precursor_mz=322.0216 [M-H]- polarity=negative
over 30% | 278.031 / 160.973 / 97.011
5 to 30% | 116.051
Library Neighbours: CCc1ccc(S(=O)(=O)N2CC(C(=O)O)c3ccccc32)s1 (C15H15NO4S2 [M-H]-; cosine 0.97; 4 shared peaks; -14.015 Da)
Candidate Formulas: C14H13NO4S2 (+0.9 ppm), C9H14ClF3NO4P (-3.8 ppm), C14H5F4N3O2 (-9.0 ppm); 80 CHNOPSFCl formulas within 10 ppm
Formula: C14H13NO4S2
Fragments: 278.031 C13H12NO2S2-; 160.973 C5H5O2S2-; 116.051 C8H6N-; 97.011 C5H5S-
Smiles: Cc1ccc(S(=O)(=O)N2CC(C(=O)O)c3ccccc32)s1
Instrument: Bruker timsTOF Pro 2
Collision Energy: stepped 20/40/60 eV
Ccs: 172.8
